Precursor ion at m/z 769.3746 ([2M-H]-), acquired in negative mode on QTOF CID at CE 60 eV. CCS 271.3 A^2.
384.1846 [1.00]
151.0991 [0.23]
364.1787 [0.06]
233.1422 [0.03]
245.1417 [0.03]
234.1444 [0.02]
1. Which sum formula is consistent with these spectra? C20H24FN5O2
2. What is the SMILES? O=C(c1ccc(F)cc1)N1CCCC(C(=O)N2CCC(c3nnc[nH]3)CC2)C1
